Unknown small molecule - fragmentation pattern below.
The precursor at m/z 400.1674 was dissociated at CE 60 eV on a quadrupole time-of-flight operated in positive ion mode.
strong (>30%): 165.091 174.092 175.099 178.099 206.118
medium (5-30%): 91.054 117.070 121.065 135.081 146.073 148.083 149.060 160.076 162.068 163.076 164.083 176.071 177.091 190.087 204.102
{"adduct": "[M+H]+", "formula": "C21H22FN3O4", "groups": "methoxy, tertiary amine, benzene ring, aryl fluoride", "smiles": "COc1cc2c(cc1OC)CN(Cc1nc(COc3ccc(F)cc3)no1)CC2"}
